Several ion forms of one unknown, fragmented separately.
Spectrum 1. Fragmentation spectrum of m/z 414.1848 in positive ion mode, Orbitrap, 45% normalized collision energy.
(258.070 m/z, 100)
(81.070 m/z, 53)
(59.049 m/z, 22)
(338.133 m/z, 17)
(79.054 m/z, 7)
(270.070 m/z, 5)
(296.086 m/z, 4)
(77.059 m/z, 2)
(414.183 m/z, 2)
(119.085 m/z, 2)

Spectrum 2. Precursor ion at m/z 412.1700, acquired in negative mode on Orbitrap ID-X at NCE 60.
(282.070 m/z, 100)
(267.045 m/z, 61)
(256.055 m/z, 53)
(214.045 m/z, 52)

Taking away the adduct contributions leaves 413.1775 from 414.1848 as [M+H]+; 413.1773 from 412.1700 as [M-H]-.
{"formula": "C22H27N3O3S", "fragments": "from the [M+H]+ precursor, 338.133 C19H20N3OS+; 258.070 C13H12N3OS+; 81.070 C6H9+; 79.054 C6H7+; 59.049 C3H7O+", "smiles": "COCCOC1CCC(Nc2cc(=O)n(C)c3ccc(-c4cncs4)cc23)CC1", "name": "CD38 inhibitor 1"}
